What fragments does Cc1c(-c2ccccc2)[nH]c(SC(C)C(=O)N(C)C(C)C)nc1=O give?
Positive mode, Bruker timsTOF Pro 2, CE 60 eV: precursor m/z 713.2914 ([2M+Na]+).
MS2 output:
368.140	100	C18H23N3NaO2S+
295.048	14
296.051	7
207.053	5	C11H8N2NaO+
150.091	4
100.112	4	C6H14N+
